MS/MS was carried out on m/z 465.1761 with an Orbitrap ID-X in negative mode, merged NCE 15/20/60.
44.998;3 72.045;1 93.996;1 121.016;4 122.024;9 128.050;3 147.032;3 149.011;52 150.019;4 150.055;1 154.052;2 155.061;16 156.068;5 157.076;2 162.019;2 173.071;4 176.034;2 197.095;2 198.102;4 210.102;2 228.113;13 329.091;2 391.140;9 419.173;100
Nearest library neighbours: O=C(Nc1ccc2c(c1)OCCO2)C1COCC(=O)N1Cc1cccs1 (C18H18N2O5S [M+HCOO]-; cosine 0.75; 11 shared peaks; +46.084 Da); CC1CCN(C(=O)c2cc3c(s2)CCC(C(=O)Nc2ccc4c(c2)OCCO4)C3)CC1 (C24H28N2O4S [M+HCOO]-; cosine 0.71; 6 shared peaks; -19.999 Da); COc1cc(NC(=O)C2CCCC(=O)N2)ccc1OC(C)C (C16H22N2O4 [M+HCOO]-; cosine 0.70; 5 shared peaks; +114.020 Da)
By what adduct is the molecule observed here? [M+HCOO]-
Possible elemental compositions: C12H26F2N6O8 (-0.3 ppm), C18H24F4N4O3 (-1.3 ppm), C23H24N4O4 (-4.4 ppm); 76 CHNOPSFCl formulas within 5 ppm
Which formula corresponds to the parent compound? C23H24N4O4
Peak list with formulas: 228.113 C13H14N3O-; 155.061 C10H7N2-; 122.024 C6H4NO2-
Q: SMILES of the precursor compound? O=C(Cn1cc(-c2ccccc2)c(N2CCOCC2)n1)Nc1ccc2c(c1)OCCO2
